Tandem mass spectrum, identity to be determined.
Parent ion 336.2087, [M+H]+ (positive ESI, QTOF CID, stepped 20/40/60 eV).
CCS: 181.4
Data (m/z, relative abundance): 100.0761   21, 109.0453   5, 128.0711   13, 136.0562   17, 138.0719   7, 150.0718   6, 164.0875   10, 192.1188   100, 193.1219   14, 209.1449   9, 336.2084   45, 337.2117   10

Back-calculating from [M+H]+, 336.2087 - 1.0073 yields a neutral mass of 335.2014 Da.
20 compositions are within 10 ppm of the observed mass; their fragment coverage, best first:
C18H26FN3O2 +1.5 ppm, 95%
C13H29N5O3S +6.9 ppm, 86%
C11H23F2N9O +6.1 ppm, 73%
C14H22FN9 +9.6 ppm, 72%
C10H25N9O4 -4.6 ppm, 16%
m/z 109.0453 unexplained by C13H29N5O3S; explained by C18H26FN3O2 as C7H6F+.
Formula C18H26FN3O2 matches the most product ion signal (+1.5 ppm, 7 rings plus double bonds).
Working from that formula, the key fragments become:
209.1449 C12H18FN2+, loss of C6H9NO2
192.1188 C12H15FN+, loss of C6H12N2O2
164.0875 C10H11FN+, loss of C8H16N2O2
150.0718 C9H9FN+, loss of C9H18N2O2
138.0719 C8H9FN+, loss of C10H18N2O2
136.0562 C8H7FN+, loss of C10H20N2O2
128.0711 C6H10NO2+, loss of C12H17FN2
109.0453 C7H6F+, loss of C11H21N3O2; fluorobenzyl
100.0761 C5H10NO+, loss of C13H17FN2O
Cleaved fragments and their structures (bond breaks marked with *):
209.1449 *NC1CCCN(c2cc(C)ccc2F)C1
192.1188 *C1CCCN(c2cc(C)ccc2F)C1
128.0711 *C(=O)CCCC(=O)NC
109.0453 *c1cc(C)ccc1F
Everything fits N1(c2cc(C)ccc2F)CCCC(NC(=O)CCCC(=O)NC)C1, a C18H26FN3O2 molecule.
